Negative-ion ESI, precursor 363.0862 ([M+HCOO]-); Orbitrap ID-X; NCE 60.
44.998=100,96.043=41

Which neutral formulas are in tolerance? C15H14F4O3 (+0.3 ppm), C15H15ClN4O2 (-1.1 ppm), C9H16F2N2O8 (+1.7 ppm), C10H18ClF3N4S (-4.0 ppm); 38 CHNOPSFCl formulas within 5 ppm
Elemental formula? C15H15ClN4O2
Any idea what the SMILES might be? O(C)c1ccc(-c2ccc(CNc3n[nH]c(C)n3)o2)cc1Cl
